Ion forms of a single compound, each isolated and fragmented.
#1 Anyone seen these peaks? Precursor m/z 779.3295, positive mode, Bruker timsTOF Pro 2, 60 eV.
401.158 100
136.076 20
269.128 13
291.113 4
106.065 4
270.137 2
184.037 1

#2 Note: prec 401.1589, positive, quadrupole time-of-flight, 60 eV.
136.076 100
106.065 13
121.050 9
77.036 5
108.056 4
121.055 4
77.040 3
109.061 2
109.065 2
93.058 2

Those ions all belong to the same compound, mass 378.1701 from 779.3295 as [2M+Na]+; 378.1697 from 401.1589 as [M+Na]+.
FORMULA	C21H22N4O3
FRAGMENTS	from the [2M+Na]+ precursor, 401.158 C21H22N4NaO3+, 269.128 C16H17N2O2+, 136.076 C8H10NO+, 106.065 C7H8N+
SMILES	COc1cccc(NC(=O)CN(Cc2nc(C3CC3)no2)c2ccccc2)c1
NAME	2-{[(3-cyclopropyl-1,2,4-oxadiazol-5-yl)methyl](phenyl)amino}-N-(3-methoxyphenyl)acetamide
